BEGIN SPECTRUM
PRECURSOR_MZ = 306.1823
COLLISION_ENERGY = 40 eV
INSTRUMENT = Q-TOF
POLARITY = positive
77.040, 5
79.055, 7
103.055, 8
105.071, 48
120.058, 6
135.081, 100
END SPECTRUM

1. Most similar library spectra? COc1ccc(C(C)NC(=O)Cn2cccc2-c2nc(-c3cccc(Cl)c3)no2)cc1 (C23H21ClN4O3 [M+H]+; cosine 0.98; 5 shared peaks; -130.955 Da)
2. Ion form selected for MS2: [M+H]+
3. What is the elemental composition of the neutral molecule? C16H23N3O3
4. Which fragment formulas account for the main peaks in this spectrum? 135.081 C9H11O+; 105.071 C8H9+; 103.055 C8H7+
5. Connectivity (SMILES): COc1ccccc1C(C)N(C)CC(=O)N1CCNC(=O)C1
6. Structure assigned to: 4-(2-{[1-(2-methoxyphenyl)ethyl](methyl)amino}acetyl)piperazin-2-one
